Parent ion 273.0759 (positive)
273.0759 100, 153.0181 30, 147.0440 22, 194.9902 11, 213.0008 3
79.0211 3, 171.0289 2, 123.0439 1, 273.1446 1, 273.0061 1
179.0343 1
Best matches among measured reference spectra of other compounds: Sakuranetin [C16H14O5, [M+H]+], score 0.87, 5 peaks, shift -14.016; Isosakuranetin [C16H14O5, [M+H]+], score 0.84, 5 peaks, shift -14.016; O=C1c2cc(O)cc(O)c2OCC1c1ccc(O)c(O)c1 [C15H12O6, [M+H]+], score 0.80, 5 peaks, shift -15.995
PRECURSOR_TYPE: [M+H]+
Which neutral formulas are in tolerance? C15H12O5 (+0.6 ppm), C9H5FN10 (+1.3 ppm), C8H18ClN2O4P (-2.4 ppm), C12H13FO6 (-3.6 ppm), C9H13N4O4P (+4.3 ppm); 18 CHNOPSFCl formulas within 5 ppm
So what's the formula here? C15H12O5
Likely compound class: Linear 1,3-diarylpropanoids
Identify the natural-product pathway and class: Shikimates and Phenylpropanoids > Flavonoids > Chalcones
Propose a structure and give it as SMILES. O=C(C=Cc1ccc(O)cc1)c1c(O)cc(O)cc1O
Chemical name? naringenin chalcone
Source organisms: Streptomyces venezuelae, Salvia xalapensis, Salvia leucantha and others
Which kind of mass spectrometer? Orbitrap ID-X
Energy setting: NCE 20%
